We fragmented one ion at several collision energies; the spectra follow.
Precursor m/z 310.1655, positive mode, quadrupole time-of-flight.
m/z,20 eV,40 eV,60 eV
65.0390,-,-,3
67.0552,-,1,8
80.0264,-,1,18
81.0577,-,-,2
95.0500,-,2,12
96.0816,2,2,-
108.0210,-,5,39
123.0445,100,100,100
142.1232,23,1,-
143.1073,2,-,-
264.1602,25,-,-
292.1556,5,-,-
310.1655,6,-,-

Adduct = [M+H]+
Formula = C16H23NO5
Smiles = C(=O)(O)C1(NC(=O)c2ccoc2CC)CC(OCC)C1(C)C
Name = 3-ethoxy-1-(2-ethylfuran-3-amido)-2,2-dimethylcyclobutane-1-carboxylic acid
